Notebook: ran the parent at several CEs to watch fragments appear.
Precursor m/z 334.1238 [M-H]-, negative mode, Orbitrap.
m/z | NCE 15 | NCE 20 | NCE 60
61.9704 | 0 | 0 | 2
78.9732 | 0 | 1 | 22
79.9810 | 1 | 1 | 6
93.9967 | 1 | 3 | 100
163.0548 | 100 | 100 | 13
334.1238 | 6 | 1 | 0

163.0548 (C5H11N2O2S-) dominates at low energy and 93.9967 (CH4NO2S-) at high energy.
{"fragments": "163.0548 C5H11N2O2S-, 93.9967 CH4NO2S-, 78.9732 HNO2S-", "formula": "C16H21N3O3S", "smiles": "NS(=O)(=O)CC1CCCN1C(=O)NC1C2Cc3ccccc3C21"}
